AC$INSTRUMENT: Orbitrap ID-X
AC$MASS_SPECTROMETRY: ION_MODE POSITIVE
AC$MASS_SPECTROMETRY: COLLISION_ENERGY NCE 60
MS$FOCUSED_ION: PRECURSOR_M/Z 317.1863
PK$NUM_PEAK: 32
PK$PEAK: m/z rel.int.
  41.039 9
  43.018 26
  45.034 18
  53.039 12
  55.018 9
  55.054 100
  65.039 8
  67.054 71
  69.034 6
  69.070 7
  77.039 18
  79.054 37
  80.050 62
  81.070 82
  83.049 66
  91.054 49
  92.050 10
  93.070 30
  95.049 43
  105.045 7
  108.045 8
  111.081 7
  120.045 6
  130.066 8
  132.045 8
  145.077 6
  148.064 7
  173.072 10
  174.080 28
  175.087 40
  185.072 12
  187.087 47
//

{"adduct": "[M+H]+", "candidate_formulas": "C9H26FN6O3P (+0.7 ppm), C18H24N2O3 (+1.0 ppm), C15H25FN2O4 (-2.6 ppm), C14H28F3O2P (+3.5 ppm), C13H25ClN6O (+3.8 ppm); 15 CHNOPSFCl formulas within 5 ppm", "formula": "C18H24N2O3", "fragments": "187.087 C11H11N2O+; 95.049 C6H7O+; 91.054 C7H7+; 83.049 C5H7O+; 81.070 C6H9+; 80.050 C5H6N+; 67.054 C5H7+; 55.054 C4H7+", "smiles": "COCC(Nc1ccc2nc(C3CC3)oc2c1)C1CCOCC1"}
